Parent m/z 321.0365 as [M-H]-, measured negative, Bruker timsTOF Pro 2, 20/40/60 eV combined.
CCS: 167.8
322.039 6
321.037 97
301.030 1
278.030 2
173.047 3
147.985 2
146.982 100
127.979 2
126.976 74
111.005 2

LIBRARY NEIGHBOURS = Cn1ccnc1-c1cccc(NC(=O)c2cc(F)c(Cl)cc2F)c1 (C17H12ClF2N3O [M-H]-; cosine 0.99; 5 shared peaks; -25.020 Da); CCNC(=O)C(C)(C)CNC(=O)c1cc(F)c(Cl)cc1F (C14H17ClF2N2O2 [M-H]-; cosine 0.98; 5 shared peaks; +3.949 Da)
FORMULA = C14H9ClF2N4O
PRECURSOR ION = C14H8ClF2N4O-
FRAGMENTS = 146.982 C6H2ClF2-; 126.976 C6HClF-
SMILES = Cn1[nH]cc2c(=NC(=O)c3cc(F)c(Cl)cc3F)ccnc1-2
